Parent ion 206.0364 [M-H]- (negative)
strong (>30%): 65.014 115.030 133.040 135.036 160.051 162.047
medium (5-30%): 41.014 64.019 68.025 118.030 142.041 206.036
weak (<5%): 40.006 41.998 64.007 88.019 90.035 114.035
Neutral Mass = 207.0444
Candidate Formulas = C12H5N3O (+2.0 ppm), C9H6FN3O2 (-3.5 ppm)
Formula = C9H6FN3O2
Precursor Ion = C9H5FN3O2-
Fragments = 162.047 C8H5FN3-; 142.041 C8H4N3-; 68.025 C2H2N3-
Smiles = O=C(O)c1ccc(-n2cncn2)c(F)c1
Instrument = Orbitrap ID-X, MSn scans merged into one pseudo-MS2
Collision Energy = stepped or merged NCE 15/20/30/40/60
